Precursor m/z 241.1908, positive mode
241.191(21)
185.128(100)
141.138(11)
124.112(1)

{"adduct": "[M+H]+", "candidate_formulas": "C13H24N2O2 (-1.1 ppm)", "formula": "C13H24N2O2", "fragments": "185.128 C9H17N2O2+; 141.138 C8H17N2+", "smiles": "CC(C)(C)OC(=O)N1CCCC12CCCNC2", "instrument": "Orbitrap ID-X", "collision_energy": "NCE 15"}
